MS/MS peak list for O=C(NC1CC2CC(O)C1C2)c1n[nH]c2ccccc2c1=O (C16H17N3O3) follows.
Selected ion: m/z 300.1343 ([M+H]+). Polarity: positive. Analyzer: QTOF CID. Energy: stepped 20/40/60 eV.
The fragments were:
300.1352 | 69 [C16H18N3O3+]; 282.1243 | 100 [C16H16N3O2+]; 264.1134 | 4 [C16H14N3O+]; 191.0462 | 3
190.0614 | 7 [C9H8N3O2+]; 173.0351 | 61 [C9H5N2O2+]; 172.0511 | 5 [C9H6N3O+]; 145.0400 | 80 [C8H5N2O+]
117.0457 | 18 [C7H5N2+]; 110.0971 | 14 [C7H12N+]; 93.0707 | 4 [C7H9+]; 91.0554 | 4 [C7H7+]
90.0348 | 25 [C6H4N+]; 89.0397 | 6 [C7H5+]; 81.0710 | 2 [C6H9+]; 77.0397 | 3 [C6H5+]
